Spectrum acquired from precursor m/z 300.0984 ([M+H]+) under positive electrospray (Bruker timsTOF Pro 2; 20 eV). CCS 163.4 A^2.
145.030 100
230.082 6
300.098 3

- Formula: C15H13N3O4
- Looking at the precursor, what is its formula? C15H14N3O4+
- Fragment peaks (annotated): 230.082 C13H12NO3+, 145.030 C9H5O2+
- Structural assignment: O=C(c1coc2ccccc12)N1CCOCC1c1ncon1
